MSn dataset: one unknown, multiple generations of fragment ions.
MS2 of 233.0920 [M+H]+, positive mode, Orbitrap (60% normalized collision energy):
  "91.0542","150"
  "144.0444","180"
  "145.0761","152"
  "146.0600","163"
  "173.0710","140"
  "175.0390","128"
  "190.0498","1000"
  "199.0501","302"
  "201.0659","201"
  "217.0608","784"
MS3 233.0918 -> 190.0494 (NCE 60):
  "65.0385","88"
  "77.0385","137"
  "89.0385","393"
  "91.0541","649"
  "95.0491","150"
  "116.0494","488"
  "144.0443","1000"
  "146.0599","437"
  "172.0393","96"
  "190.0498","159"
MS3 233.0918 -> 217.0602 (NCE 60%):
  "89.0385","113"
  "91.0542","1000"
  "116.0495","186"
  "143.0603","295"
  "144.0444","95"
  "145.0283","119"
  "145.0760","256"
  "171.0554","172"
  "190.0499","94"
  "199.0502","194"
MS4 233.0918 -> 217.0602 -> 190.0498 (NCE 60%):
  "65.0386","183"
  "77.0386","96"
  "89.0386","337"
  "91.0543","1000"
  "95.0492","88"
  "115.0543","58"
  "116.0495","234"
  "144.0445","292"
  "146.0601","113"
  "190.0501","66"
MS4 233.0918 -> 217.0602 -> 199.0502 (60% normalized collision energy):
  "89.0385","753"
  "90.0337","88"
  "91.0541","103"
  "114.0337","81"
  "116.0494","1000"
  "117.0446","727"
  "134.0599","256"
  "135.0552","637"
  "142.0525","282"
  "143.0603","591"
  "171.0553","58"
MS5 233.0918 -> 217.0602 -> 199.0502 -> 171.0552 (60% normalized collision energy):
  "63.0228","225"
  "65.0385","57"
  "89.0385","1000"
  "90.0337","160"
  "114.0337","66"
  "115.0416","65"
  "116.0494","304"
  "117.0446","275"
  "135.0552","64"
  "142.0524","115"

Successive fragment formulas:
C12H13N2O3+ -(C2H5N)-> C10H8NO3+
C12H13N2O3+ -(CH4)-> C11H9N2O3+ -(CHN)-> C10H8NO3+
C12H13N2O3+ -(CH4)-> C11H9N2O3+ -(H2O)-> C11H7N2O2+ -(CO)-> C10H7N2O+
Q: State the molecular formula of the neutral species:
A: C12H12N2O3
Q: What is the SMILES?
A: Cn1nccc1-c1cc(C(=O)O)ccc1OC
Q: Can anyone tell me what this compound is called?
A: 4-methoxy-3-(1-methyl-1H-pyrazol-5-yl)benzoic acid
